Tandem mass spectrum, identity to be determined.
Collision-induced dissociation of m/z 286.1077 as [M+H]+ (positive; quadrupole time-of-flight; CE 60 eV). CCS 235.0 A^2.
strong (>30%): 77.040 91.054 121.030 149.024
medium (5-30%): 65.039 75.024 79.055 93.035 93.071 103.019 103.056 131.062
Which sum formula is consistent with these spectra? C16H15NO4
Putative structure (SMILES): O=C(O)c1ccc(C(=O)N2CCCC2c2ccco2)cc1
